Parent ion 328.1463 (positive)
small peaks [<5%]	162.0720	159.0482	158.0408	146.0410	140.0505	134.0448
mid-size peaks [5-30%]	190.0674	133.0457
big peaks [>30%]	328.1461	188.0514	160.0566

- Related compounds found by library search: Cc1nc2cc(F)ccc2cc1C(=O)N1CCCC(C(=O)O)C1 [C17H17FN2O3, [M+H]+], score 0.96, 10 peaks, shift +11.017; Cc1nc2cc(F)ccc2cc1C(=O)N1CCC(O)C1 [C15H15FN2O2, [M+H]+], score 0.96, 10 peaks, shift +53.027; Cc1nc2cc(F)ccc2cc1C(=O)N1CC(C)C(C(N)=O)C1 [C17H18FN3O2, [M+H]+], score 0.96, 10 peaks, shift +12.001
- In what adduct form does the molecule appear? [M+H]+
- Molecular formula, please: C18H18FN3O2
- What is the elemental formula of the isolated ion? C18H19FN3O2+
- Structure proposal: Cc1nc2cc(F)ccc2cc1C(=O)N1CCC2(CNC(=O)C2)C1
- Which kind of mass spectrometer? Bruker timsTOF Pro 2
- Collision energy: 20/40/60 eV combined
- Collision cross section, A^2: 177.7
